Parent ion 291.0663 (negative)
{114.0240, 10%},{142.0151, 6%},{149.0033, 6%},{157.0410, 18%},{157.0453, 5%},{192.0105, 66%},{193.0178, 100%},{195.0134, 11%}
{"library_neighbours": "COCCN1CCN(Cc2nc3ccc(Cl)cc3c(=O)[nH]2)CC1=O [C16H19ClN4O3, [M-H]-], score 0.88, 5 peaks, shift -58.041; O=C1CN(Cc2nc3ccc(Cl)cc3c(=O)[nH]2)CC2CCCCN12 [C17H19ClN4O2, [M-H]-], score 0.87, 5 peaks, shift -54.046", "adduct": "[M-H]-", "neutral_mass": "292.0727", "formula": "C13H13ClN4O2", "rdbe": "9", "groups": "lactam; tertiary amine; benzene ring; piperazine; pyrimidine; aryl chloride", "name": "6-chloro-2-[(3-oxopiperazin-1-yl)methyl]-3,4-dihydroquinazolin-4-one", "smiles": "O=C1CN(Cc2nc3ccc(Cl)cc3c(=O)[nH]2)CCN1", "instrument": "Bruker timsTOF Pro 2", "collision_energy": "60 eV", "ccs": "166.8"}
